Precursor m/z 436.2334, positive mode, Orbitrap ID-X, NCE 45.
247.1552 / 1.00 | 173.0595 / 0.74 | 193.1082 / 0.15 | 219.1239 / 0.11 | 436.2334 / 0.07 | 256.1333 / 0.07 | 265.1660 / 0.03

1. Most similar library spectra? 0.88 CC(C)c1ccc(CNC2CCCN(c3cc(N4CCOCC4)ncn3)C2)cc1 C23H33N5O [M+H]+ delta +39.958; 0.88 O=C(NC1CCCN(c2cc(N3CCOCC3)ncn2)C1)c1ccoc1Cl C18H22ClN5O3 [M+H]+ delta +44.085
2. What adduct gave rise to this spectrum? [M+H]+
3. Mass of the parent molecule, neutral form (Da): 435.2270
4. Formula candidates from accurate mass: C24H29N5O3 (-2.1 ppm), C13H34FN7O6S (-3.2 ppm), C18H34ClF4N3O2 (-3.3 ppm), C17H35F2NO9 (-4.3 ppm); 49 CHNOPSFCl formulas within 5 ppm
5. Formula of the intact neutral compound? C24H29N5O3
6. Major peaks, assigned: 256.1333 C16H18NO2+; 247.1552 C13H19N4O+; 219.1239 C11H15N4O+; 193.1082 C9H13N4O+; 173.0595 C11H9O2+
7. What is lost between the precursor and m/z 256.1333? C8H12N4O
8. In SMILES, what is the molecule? CCc1ccc2occ(C(=O)NC3CCCN(c4cc(N5CCOCC5)ncn4)C3)c2c1
